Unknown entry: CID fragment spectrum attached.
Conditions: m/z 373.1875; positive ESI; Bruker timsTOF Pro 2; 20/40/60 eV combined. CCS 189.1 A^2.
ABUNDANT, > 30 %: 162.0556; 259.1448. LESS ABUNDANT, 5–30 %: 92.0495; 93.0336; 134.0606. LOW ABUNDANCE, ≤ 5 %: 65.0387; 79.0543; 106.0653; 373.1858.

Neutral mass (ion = [M+H]+): 373.1875 - 1.0073 = 372.1802 Da.
Candidates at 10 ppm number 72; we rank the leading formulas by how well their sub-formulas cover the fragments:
C12H24N10O2S -0.6 ppm, 100%
C19H24N4O4 +1.3 ppm, 100%
C16H25FN4O5 -1.8 ppm, 100%
C14H25ClN8O2 +3.6 ppm, 100%
C13H25N8O3P +4.0 ppm, 100%
Tie-break: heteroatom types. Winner C19H24N4O4 (+1.3 ppm, RDBE 10); runner-up C12H24N10O2S needs more element kinds.
Proposed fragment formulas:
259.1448 C15H19N2O2+, loss of C4H6N2O2
162.0556 C9H8NO2+, loss of C10H17N3O2
134.0606 C8H8NO+, loss of C11H17N3O3
106.0653 C7H8N+, loss of C12H17N3O4
93.0336 C6H5O+, loss of C13H20N4O3
92.0495 C6H6N+, loss of C13H19N3O4
Note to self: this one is COCc1nc(C2CCCCCN2C(=O)c2cccc(NC(C)=O)c2)no1, C19H24N4O4.
